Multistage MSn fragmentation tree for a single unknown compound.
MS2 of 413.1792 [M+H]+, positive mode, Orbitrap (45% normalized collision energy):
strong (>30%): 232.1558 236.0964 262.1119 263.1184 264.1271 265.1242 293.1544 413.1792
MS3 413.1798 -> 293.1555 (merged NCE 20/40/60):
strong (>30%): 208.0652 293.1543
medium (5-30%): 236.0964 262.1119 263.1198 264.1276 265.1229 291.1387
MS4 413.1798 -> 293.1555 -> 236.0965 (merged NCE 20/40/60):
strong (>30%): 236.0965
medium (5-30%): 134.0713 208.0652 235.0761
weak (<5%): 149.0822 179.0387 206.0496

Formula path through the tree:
C17H29N6O2S2+ -(C4H8O2S)-> C13H21N6S+ -(C3H7N)-> C10H14N5S+
1. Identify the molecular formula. C17H28N6O2S2
2. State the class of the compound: Organosulfur compounds > Thioethers > Aryl thioethers
3. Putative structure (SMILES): CCCCS(=O)(=O)N1CCc2c(c(-c3nnc(SCC)n3CC)nn2C)C1
